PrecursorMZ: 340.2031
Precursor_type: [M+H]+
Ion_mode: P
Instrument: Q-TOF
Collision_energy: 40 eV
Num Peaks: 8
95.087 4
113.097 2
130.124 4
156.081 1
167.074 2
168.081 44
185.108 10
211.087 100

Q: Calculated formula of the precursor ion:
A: C20H26N3O2+
Q: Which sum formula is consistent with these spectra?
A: C20H25N3O2
Q: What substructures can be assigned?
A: urea, benzene ring, pyridine
Q: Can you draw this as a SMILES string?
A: n1cccc(-c2ccc(CNC(=O)NCCC3CCCCO3)cc2)c1
